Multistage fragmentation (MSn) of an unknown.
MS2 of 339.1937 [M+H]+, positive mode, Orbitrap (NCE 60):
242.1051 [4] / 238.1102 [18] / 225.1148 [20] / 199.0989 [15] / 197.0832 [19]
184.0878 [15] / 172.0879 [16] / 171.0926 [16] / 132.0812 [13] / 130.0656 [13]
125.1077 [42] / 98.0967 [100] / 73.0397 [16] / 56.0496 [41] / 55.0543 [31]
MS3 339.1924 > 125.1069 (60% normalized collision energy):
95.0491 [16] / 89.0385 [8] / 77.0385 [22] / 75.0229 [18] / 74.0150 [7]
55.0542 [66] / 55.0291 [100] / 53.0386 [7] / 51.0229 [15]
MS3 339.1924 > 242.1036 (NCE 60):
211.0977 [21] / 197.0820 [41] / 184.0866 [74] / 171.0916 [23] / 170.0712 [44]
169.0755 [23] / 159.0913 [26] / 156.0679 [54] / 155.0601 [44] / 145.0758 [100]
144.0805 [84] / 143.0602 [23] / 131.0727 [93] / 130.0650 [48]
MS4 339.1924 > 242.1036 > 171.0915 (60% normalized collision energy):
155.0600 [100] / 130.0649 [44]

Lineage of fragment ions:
C18H23N6O+ -(C6H11N)-> C12H12N5O+
{"formula": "C18H22N6O", "smiles": "CC1CCN(c2nc3nonc3nc2Nc2cccc(C)c2C)CC1"}
